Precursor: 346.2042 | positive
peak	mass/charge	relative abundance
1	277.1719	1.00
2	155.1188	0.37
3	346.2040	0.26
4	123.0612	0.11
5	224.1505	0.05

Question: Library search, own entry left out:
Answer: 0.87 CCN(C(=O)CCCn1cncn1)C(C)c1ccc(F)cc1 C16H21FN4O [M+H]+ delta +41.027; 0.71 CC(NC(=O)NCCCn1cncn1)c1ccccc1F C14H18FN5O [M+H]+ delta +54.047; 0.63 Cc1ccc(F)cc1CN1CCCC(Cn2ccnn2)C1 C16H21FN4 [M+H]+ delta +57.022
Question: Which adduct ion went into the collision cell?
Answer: [M+H]+
Question: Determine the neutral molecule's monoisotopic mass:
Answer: 345.1965
Question: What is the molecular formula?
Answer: C18H24FN5O
Question: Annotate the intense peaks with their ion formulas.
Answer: 277.1719 C16H22FN2O+, 224.1505 C10H18N5O+, 155.1188 C8H15N2O+, 123.0612 C8H8F+
Question: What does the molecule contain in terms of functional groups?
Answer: amide; tertiary amine; benzene ring; piperazine; aryl fluoride
Question: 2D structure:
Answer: CC(c1ccccc1F)N1CCN(C(=O)CCCn2cncn2)CC1
Question: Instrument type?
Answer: Bruker timsTOF Pro 2
Question: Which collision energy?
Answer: 20 eV
Question: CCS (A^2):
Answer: 174.7
